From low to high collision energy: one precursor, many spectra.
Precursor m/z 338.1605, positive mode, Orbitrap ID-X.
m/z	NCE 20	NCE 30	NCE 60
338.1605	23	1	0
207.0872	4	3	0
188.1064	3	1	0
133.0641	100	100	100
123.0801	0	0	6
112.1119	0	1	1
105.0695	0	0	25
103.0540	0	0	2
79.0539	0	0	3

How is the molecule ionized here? [M+H]+. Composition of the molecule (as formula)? C18H19N5O2. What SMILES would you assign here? n1cnn2c(OC3CN(C(=O)c4ccc(C)cc4C)C3)cc(C)nc12.
